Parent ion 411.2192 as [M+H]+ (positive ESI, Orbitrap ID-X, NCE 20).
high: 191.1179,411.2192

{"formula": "C23H27FN4O2", "fragments": "191.1179 C11H15N2O+", "class": "Organoheterocyclic compounds > Pyridopyrimidines", "smiles": "Cc1nc2n(c(=O)c1CCN1CCC(c3noc4cc(F)ccc34)CC1)CCCC2", "name": "risperidone"}
